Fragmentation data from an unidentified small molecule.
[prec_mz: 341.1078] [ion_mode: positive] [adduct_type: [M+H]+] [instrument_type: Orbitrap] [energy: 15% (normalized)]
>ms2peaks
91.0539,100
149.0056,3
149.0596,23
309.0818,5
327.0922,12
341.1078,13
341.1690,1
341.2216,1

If [M+H]+ is correct, the neutral compound is 341.1078 - 1.0073 = 340.1005 Da.
Taking C17H16N4O2S from the 42 candidates at 5 ppm (+3.3 ppm error, RDBE 12).
Product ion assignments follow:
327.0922 C16H15N4O2S+, loss of CH2
309.0818 C16H13N4OS+, loss of methanol (CH4O)
149.0596 C9H9O2+, loss of C8H8N4S
91.0539 C7H7+, loss of C10H10N4O2S; benzyl/tropylium
Fragments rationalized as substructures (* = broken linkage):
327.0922 *OC(=O)c1ccc(CSc2nnnn2Cc2ccccc2)cc1
309.0818 *C(=O)c1ccc(CSc2nnnn2Cc2ccccc2)cc1
149.0596 *Cc1ccc(C(=O)OC)cc1
91.0539 *Cc1ccccc1
Conclusion: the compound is COC(=O)c1ccc(CSc2nnnn2Cc2ccccc2)cc1, formula C17H16N4O2S.
